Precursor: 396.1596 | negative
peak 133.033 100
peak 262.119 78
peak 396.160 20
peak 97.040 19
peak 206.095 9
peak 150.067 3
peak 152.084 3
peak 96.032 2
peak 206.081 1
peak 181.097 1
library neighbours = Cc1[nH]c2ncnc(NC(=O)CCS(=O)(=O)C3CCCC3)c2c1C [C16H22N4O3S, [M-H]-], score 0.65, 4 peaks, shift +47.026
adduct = [M-H]-
formula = C18H27N3O5S
precursor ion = C18H26N3O5S-
fragments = 262.119 C13H16N3O3-, 133.033 C5H9O2S-, 97.040 C4H5N2O-
smiles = Cc1cc(NC(=O)C2CCN(C(=O)CCS(=O)(=O)C3CCCC3)CC2)no1
instrument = Bruker timsTOF Pro 2
collision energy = 20/40/60 eV combined
ccs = 208.6
